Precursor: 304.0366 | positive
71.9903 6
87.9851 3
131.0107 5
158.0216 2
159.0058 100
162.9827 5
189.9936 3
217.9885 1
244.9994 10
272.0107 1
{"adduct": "[M+H]+", "formula": "C11H8F3N3O2S", "name": "2,4,5-trifluoro-N-[3-(methoxymethyl)-1,2,4-thiadiazol-5-yl]benzamide", "smiles": "COCc1nsc(NC(=O)c2cc(F)c(F)cc2F)n1", "instrument": "Bruker timsTOF Pro 2", "collision_energy": "40 eV", "ccs": "157.2"}
